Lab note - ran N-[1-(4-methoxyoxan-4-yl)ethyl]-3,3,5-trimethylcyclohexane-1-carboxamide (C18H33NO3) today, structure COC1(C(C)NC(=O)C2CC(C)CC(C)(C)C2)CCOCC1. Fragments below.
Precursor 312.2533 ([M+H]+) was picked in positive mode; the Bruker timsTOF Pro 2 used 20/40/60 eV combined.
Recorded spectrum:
MAJOR (> 30 %): 128.1078,170.1548,280.2273 | MODERATE (5–30 %): 69.0703,83.0861,110.0978,111.0811,125.1332,250.2164 | MINOR (≤ 5 %): 77.0393,91.0548,93.0706,98.0975,153.1284,312.2543
